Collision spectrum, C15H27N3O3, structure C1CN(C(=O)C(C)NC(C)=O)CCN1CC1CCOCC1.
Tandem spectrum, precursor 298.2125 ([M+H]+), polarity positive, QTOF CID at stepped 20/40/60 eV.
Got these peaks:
peak_mz	I(rel) %	annotation
69.070	3	C5H9+
81.070	4	C6H9+
86.060	8	C4H8NO+
87.091	2	C4H11N2+
99.081	22	C6H11O+
99.092	4	C5H11N2+
114.055	7	C5H8NO2+
185.165	100	C10H21N2O+
256.202	2	C13H26N3O2+
298.213	49	C15H28N3O3+
Collision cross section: 168.5
